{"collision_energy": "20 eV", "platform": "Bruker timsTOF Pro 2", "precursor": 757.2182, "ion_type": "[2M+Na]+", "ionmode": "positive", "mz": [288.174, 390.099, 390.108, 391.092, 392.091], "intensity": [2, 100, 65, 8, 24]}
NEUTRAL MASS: 367.1137
FORMULA: C15H21N5O2S2
